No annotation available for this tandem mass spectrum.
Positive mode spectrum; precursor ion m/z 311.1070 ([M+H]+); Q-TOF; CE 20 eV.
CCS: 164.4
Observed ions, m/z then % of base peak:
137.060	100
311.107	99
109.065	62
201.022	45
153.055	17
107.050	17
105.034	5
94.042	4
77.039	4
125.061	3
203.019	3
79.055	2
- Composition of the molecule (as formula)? C14H18N2O4S
- Write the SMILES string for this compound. COc1ccc(OC)c(S(=O)(=O)n2ccnc2C(C)C)c1
